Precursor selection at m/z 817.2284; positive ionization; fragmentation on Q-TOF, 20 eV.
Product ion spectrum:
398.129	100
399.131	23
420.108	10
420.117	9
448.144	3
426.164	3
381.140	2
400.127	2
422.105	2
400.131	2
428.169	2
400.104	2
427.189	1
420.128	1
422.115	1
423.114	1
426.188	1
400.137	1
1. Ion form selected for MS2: [2M+Na]+
2. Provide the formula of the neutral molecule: C19H19N5O3S
